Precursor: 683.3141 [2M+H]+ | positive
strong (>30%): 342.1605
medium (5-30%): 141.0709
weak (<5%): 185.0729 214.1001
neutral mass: 341.1528
formula: C22H19N3O
groups: amide, benzene ring, pyrazole
smiles: O=C(Cc1ccc(-n2cccn2)cc1)NCc1ccc2ccccc2c1
instrument: Bruker timsTOF Pro 2
collision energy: 40 eV
ccs: 245.6
